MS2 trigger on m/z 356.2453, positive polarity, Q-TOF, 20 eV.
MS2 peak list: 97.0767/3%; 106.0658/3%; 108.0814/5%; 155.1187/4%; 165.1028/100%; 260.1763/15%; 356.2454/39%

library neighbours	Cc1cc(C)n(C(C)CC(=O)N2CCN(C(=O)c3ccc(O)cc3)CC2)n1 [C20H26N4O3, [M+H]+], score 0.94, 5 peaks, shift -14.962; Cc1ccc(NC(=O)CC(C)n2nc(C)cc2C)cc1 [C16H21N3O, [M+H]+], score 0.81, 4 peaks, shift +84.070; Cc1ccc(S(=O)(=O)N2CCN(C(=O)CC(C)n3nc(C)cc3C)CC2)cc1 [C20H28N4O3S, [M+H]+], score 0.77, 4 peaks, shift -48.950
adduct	[M+H]+
formula	C20H29N5O
precursor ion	C20H30N5O+
fragments	260.1763 C15H22N3O+; 165.1028 C9H13N2O+; 155.1187 C8H15N2O+; 108.0814 C7H10N+; 97.0767 C5H9N2+
groups	amide; tertiary amine; pyridine; piperazine; pyrazole
smiles	C(C(=O)N1CCN(C(C)c2cccnc2)CC1)C(C)n1nc(C)cc1C
